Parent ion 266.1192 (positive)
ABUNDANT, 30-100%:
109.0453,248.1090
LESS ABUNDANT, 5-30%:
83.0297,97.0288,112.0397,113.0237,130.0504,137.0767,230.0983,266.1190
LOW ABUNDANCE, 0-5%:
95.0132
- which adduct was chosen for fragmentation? [M+H]+
- From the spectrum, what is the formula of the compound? C14H16FNO3
- Assigned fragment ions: 248.1090 C14H15FNO2+, 137.0767 C9H10F+, 109.0453 C7H6F+
- What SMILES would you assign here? CC(Cc1ccccc1F)NC(=O)C1(C(=O)O)CC1
- Which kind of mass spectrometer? Bruker timsTOF Pro 2
- CE: 20/40/60 eV combined
- CCS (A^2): 154.3
